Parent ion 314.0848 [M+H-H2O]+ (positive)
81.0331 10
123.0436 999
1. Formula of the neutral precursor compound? C17H17NO4S
2. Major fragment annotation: 123.0436 C7H7O2+
3. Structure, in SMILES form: Cc1cc(C(=O)NCC(O)(c2ccsc2)c2ccco2)c(C)o1
4. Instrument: Orbitrap ID-X
5. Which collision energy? NCE 30%
